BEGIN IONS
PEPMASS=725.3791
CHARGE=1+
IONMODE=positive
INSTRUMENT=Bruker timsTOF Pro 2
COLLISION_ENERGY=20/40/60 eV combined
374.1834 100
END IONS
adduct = [2M+Na]+
formula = C21H25N3O2
